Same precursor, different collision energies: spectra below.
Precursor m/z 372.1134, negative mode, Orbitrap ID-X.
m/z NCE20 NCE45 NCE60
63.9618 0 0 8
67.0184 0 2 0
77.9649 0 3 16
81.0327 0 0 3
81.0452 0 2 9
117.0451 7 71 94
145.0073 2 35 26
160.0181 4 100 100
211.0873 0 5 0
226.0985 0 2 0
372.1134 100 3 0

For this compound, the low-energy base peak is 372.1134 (C17H18N5O3S-) and the high-energy base peak is 160.0181 (C4H6N3O2S-).
Adduct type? [M-H]-
Major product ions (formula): 160.0181 C4H6N3O2S-, 145.0073 C4H5N2O2S-, 117.0451 C7H5N2-, 77.9649 NO2S-
Which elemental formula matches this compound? C17H19N5O3S
Annotated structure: Cn1cnc(S(=O)(=O)N2CCC(C(=O)Nc3cccc(C#N)c3)CC2)c1
